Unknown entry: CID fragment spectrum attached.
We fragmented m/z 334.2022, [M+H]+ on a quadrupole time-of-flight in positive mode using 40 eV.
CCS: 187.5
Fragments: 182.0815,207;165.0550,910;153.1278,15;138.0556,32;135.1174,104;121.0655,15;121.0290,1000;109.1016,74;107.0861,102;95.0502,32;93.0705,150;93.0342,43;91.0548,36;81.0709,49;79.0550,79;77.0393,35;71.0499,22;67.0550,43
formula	C19H27NO4
smiles	O=C(NC1CCOC2(CCCCC2)C1)c1ccc(OCCO)cc1
